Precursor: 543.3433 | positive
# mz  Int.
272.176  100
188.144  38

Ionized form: [2M+H]+. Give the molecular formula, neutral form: C16H21N3O. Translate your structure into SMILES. Cc1nnc(CN2CCCc3cc(C(C)C)ccc32)o1. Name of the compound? 1-[(5-methyl-1,3,4-oxadiazol-2-yl)methyl]-6-(propan-2-yl)-1,2,3,4-tetrahydroquinoline. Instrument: Bruker timsTOF Pro 2. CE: 20 eV. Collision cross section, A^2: 228.6.
